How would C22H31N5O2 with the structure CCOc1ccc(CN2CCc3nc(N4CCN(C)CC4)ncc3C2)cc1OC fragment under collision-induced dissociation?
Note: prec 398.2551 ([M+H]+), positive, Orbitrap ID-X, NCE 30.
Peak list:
tall, >30%: 165.0910 [C10H13O2+]; 205.1446 [C11H17N4+]. medium, 5-30%: 137.0596 [C8H9O2+]; 148.0869 [C8H10N3+]. short, <5%: 398.2547 [C22H32N5O2+].
